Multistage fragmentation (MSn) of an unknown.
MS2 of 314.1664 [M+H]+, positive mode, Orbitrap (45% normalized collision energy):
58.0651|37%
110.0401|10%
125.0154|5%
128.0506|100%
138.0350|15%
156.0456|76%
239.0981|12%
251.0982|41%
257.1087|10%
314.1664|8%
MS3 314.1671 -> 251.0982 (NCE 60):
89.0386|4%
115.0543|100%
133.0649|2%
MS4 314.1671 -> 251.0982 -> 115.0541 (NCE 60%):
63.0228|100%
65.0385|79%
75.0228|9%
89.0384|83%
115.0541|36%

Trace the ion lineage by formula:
C18H21FN3O+ -(C2H9NO)-> C16H12FN2+ -(C7H5FN2)-> C9H7+
formula: C18H20FN3O
smiles: c1ccc2c(c1NC(=O)c1ccc(F)c(C)n1)CCN(CC)C2
